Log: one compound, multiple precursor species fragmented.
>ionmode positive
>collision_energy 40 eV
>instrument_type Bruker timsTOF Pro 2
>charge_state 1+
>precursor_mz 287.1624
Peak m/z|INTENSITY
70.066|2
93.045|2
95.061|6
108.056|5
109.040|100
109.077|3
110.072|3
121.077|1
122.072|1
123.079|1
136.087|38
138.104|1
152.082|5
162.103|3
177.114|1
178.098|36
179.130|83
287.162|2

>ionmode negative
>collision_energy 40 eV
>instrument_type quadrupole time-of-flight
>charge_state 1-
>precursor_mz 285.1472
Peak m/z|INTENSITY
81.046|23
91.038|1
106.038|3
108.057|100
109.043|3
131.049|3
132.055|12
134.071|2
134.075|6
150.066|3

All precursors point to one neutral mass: 286.1551 from 287.1624 as [M+H]+; 286.1545 from 285.1472 as [M-H]-.
FORMULA	C14H18N6O
FRAGMENTS	from the [M-H]- precursor, 150.066 C7H8N3O-; 132.055 C7H6N3-; 108.057 C5H6N3-; 81.046 C4H5N2-
SMILES	Cc1cc(C(=O)N2CCN(c3ccnc(C)n3)CC2)[nH]n1
